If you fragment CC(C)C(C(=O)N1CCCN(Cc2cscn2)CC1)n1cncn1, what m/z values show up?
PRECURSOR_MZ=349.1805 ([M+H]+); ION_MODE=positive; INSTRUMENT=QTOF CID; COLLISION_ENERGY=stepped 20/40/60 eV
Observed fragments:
+++ (>30%):
98.006	349.182
++ (5-30%):
140.107	196.054	198.107	280.148
+ (<5%):
70.996	83.050	98.084	124.087	141.049	209.140
Collision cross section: 177.6
